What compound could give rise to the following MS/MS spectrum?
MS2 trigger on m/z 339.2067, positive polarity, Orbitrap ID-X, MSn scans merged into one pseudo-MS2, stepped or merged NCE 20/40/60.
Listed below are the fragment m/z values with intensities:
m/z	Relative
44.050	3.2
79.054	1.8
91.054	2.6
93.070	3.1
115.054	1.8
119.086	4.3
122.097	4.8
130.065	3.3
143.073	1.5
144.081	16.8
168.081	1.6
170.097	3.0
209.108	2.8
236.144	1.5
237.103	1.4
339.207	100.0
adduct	[M+H]+
formula	C21H26N2O2
smiles	CCC1CC2CN3CCc4c([nH]c5ccccc45)C(C(=O)OC)(C2)C13
name	Coronaridine
main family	Apocynaceae
